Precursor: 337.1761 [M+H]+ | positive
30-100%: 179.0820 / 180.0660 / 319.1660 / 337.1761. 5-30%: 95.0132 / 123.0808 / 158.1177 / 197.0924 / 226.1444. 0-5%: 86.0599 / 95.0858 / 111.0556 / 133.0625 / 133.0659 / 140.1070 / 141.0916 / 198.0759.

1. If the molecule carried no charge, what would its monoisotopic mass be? 336.1685
2. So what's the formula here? C17H24N2O5
3. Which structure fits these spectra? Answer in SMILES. O=C(CCCNC(=O)c1ccco1)NC1CCCCCC1C(=O)O
4. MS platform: Bruker timsTOF Pro 2
5. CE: 20 eV
6. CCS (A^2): 182.6
